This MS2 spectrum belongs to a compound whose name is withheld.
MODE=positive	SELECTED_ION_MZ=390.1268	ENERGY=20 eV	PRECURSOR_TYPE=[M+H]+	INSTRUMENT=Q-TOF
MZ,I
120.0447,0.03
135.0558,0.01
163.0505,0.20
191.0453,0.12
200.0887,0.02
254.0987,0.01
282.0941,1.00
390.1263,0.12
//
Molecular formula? C19H17F2N3O4. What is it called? 1-[6-(difluoromethoxy)-1,2,3,4-tetrahydroquinolin-1-yl]-3-[3-(furan-2-yl)-1,2,4-oxadiazol-5-yl]propan-1-one. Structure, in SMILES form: O=C(CCc1nc(-c2ccco2)no1)N1CCCc2cc(OC(F)F)ccc21.
